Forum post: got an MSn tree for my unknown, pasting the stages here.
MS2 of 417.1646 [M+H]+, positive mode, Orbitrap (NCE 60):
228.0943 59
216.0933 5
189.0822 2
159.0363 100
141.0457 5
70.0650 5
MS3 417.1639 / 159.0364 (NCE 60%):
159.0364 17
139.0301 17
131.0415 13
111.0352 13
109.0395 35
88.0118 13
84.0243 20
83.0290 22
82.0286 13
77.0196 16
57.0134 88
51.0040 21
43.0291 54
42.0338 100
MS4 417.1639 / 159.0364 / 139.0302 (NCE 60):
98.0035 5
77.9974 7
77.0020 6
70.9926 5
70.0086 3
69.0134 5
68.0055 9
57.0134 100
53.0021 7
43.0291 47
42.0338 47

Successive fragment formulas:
C20H20F3N6O+, minus C14H15FN4 gives C6H5F2N2O+, minus FH gives C6H4FN2O+
Best-fit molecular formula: C20H19F3N6O
Structure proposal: Cn1cc(C(=O)N2CCN(c3ncnc(-c4ccccc4)c3F)CC2)c(C(F)F)n1
